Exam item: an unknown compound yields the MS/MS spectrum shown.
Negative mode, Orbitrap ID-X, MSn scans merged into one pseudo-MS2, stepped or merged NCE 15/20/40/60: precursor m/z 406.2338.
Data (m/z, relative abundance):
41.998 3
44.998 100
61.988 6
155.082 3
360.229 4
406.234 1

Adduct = [M+HCOO]-
Formula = C20H31N3O3
Smiles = C(c1ccc(OC)cc1)C1CCN(C(=O)NCCNC(=O)C(C)C)CC1
